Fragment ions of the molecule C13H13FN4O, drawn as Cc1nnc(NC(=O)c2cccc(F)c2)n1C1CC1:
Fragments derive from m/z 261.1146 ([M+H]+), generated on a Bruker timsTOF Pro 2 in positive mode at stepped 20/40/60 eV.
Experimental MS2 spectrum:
74.016 (77), 75.023 (175), 95.029 (999), 123.024 (805), 140.082 (32), 203.073 (20), 243.105 (112), 261.115 (854)
